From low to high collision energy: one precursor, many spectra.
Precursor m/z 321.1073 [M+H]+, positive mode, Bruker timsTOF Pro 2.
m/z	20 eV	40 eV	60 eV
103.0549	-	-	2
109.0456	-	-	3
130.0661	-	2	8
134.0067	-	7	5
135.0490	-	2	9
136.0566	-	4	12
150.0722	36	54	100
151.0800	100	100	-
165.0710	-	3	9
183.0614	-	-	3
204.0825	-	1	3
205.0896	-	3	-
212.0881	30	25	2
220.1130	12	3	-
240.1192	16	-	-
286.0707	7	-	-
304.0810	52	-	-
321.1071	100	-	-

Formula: C16H17FN2O2S
Smiles: c1ccc(F)c2c1CCCN2Cc1ccccc1S(N)(=O)=O
Name: 2-[(8-fluoro-1,2,3,4-tetrahydroquinolin-1-yl)methyl]benzene-1-sulfonamide
